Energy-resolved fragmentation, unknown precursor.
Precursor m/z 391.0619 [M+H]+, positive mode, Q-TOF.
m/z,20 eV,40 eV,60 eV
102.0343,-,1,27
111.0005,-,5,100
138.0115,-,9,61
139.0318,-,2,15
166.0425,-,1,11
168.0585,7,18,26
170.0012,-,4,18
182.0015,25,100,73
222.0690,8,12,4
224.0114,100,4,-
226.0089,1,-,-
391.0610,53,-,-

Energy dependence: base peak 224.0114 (C10H7ClNO3+) at low CE -> 111.0005 (C6H4Cl+) at high CE.
formula	C19H16Cl2N2O3
smiles	O=C(CCn1c(=O)oc2cc(Cl)ccc21)N1CCc2cc(Cl)ccc2C1
name	6-chloro-3-[3-(6-chloro-1,2,3,4-tetrahydroisoquinolin-2-yl)-3-oxopropyl]-2,3-dihydro-1,3-benzoxazol-2-one
